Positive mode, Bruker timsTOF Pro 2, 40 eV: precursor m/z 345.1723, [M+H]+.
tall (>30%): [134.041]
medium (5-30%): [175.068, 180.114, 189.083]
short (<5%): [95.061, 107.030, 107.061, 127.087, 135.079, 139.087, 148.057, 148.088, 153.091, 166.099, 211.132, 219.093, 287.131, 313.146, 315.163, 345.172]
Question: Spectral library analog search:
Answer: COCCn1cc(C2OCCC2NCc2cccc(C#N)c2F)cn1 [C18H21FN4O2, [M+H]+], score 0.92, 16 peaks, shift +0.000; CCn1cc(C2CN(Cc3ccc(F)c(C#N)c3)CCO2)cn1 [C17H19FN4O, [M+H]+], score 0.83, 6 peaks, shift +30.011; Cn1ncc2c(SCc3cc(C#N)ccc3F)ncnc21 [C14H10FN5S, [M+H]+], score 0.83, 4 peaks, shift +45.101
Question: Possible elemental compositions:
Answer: C18H21FN4O2 (+0.5 ppm), C13H21F5N4O (+4.3 ppm), C13H30ClN2O4P (+5.4 ppm), C18H26F2O2S (+8.3 ppm), C12H28N2O7S (+9.6 ppm); 51 CHNOPSFCl formulas within 10 ppm
Question: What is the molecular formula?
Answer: C18H21FN4O2
Question: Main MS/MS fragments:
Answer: 189.083 C11H10FN2+; 175.068 C10H8FN2+; 134.041 C8H5FN+; 107.030 C7H4F+
Question: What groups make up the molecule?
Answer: methoxy; secondary amine; nitrile; benzene ring; pyrazole; aryl fluoride
Question: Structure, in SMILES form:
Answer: COCCn1cc(C2OCCC2NCc2ccc(F)c(C#N)c2)cn1
